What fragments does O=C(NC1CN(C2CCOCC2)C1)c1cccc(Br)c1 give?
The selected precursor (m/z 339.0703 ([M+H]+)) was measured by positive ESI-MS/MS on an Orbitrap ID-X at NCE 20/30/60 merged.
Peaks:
42.0336:7[C2H4N+] 43.0177:6[C2H3O+] 44.0493:9[C2H6N+] 55.0539:6[C4H7+] 57.0696:5[C4H9+] 67.0539:12[C5H7+] 70.0648:30[C4H8N+] 96.0805:5[C6H10N+] 114.0912:20[C6H12NO+] 158.1176:22 182.9438:21[C7H4BrO+] 237.9864:6[C10H9BrNO+] 240.0021:16[C10H11BrNO+] 255.0129:19[C10H12BrN2O+] 267.0130:27[C11H12BrN2O+] 339.0699:100[C15H20BrN2O2+]
